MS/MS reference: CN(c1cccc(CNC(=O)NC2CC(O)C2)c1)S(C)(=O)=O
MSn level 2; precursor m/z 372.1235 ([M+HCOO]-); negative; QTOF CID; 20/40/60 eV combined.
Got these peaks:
372.124, 45
326.117, 13
256.076, 100
239.051, 3
178.099, 6
94.981, 2
